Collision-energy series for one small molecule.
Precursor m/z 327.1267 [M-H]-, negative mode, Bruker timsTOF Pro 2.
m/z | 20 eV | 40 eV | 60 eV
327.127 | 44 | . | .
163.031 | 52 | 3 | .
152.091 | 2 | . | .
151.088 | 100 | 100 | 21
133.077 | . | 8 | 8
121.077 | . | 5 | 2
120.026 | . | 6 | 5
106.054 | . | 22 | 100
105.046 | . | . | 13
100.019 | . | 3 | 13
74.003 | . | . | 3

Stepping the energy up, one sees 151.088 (C8H11N2O-) lose its lead to 106.054 (C6H6N2-).
FRAGMENTS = 163.031 C8H4FN2O-; 151.088 C8H11N2O-; 106.054 C6H6N2-; 105.046 C6H5N2-; 100.019 C7H2N-
FORMULA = C17H17FN4O2
SMILES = N#Cc1cc(C(=O)NCC2CCCOC2c2cn[nH]c2)ccc1F
NAME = 3-cyano-4-fluoro-N-{[(2R,3S)-2-(1H-pyrazol-4-yl)oxan-3-yl]methyl}benzamide
